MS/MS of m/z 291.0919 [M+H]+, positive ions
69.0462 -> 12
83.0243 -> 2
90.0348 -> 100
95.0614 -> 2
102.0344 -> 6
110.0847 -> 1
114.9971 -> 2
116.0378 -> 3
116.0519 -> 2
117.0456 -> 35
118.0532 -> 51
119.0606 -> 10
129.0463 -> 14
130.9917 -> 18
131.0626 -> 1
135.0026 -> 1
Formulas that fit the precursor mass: C10H12F6N2O (-2.6 ppm), C13H14N4O2S (+3.0 ppm), C7H16F2N4O4S (-4.9 ppm), C6H17ClFN6O2P (+8.0 ppm); 47 CHNOPSFCl formulas within 10 ppm
What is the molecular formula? C13H14N4O2S
Assign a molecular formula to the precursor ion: C13H15N4O2S+
SMILES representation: CC(C)n1cc(S(=O)(=O)Nc2ccccc2C#N)cn1
What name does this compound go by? N-(2-cyanophenyl)-1-(propan-2-yl)-1H-pyrazole-4-sulfonamide
MS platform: Bruker timsTOF Pro 2
Collision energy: 60 eV
Collision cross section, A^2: 163.4
